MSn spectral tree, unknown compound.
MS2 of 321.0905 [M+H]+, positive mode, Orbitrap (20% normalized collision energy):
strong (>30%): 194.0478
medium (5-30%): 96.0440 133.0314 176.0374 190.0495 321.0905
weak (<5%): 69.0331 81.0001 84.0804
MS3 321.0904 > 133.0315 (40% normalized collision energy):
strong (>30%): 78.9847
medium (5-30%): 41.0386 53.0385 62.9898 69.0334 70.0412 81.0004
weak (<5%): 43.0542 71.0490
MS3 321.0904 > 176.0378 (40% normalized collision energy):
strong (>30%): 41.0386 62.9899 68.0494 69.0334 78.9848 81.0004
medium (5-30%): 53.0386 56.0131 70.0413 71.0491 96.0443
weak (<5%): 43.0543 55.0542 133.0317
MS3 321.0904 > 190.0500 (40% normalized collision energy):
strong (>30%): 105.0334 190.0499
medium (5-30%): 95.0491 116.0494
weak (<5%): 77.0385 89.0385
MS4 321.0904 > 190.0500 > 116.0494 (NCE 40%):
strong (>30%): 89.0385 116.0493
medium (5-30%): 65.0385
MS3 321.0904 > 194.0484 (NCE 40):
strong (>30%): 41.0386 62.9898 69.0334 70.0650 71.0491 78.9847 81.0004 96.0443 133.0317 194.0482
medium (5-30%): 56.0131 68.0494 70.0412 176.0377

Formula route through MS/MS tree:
C15H17N2O4S+ -(C10H8N2O2)-> C5H9O2S+
C15H17N2O4S+ -(C9H7NO)-> C6H10NO3S+
{"formula": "C15H16N2O4S", "smiles": "CS(=O)(=O)C1CCN(C(=O)c2cc(-c3ccccc3)on2)C1"}
